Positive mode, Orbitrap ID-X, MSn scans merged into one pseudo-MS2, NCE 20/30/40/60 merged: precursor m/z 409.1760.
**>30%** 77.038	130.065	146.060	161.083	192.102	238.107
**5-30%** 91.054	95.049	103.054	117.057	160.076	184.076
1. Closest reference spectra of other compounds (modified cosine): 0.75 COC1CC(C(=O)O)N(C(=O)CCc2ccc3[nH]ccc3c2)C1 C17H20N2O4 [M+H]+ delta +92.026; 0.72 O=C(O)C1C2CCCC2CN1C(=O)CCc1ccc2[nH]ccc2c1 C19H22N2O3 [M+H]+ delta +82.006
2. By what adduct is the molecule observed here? [M+H]+
3. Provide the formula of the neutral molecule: C23H24N2O5
4. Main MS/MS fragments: 238.107 C12H16NO4+, 192.102 C11H14NO2+, 161.083 C10H11NO+, 160.076 C10H10NO+, 146.060 C9H8NO+, 130.065 C9H8N+, 117.057 C8H7N+, 77.038 C6H5+
5. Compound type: Tryptamines and derivatives
6. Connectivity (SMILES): COc1cc2c(cc1OC)CN(C(=O)CCc1c[nH]c3ccccc13)C(C(=O)O)C2
